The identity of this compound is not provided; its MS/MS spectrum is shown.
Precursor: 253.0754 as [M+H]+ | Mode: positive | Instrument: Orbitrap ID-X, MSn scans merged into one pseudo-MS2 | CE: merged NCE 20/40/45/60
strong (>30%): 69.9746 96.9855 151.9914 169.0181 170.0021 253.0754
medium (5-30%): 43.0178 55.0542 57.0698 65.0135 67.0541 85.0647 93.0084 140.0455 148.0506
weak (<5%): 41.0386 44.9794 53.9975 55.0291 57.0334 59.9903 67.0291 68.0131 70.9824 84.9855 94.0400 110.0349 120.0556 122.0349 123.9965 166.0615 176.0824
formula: C10H12N4O2S
smiles: c1(=O)[nH]c(=S)n(CC2CCCO2)c2nc[nH]c12
